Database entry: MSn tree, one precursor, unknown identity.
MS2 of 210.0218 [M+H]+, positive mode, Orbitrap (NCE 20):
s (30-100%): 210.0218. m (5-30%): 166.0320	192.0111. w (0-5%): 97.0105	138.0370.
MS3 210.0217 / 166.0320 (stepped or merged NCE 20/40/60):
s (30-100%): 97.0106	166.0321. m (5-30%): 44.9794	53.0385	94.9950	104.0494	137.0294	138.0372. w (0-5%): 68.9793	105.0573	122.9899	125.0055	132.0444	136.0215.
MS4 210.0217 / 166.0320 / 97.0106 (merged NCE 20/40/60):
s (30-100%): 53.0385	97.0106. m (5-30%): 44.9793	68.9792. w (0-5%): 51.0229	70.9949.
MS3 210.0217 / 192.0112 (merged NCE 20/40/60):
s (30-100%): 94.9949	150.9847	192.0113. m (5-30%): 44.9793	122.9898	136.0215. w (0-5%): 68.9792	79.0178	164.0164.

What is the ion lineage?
C9H8NO3S+, minus CO2 gives C8H8NOS+
C9H8NO3S+, minus H2O gives C9H6NO2S+
- Elemental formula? C9H7NO3S
- Structure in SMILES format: C(=O)(O)c1coc(-c2csc(C)n2)c1
- Which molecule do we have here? 5-(2-methyl-1,3-thiazol-4-yl)furan-3-carboxylic acid
